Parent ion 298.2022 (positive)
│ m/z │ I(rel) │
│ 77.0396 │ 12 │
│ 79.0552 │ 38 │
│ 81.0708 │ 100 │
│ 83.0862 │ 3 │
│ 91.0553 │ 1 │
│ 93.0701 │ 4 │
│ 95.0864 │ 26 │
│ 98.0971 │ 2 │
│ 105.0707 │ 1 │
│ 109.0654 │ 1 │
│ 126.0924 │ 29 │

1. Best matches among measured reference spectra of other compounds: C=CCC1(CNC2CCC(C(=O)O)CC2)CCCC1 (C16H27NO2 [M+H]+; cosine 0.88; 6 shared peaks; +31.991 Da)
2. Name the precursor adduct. [M+H]+
3. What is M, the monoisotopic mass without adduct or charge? 297.1940
4. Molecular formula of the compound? C16H27NO4
5. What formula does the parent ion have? C16H28NO4+
6. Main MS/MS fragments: 126.0924 C7H12NO+; 95.0864 C7H11+; 81.0708 C6H9+; 79.0552 C6H7+; 77.0396 C6H5+
7. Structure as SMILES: COC1CCCC(CC(=O)NC2CCC(C(=O)O)CC2)C1
8. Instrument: Bruker timsTOF Pro 2
9. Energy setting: 60 eV
10. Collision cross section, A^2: 175.5
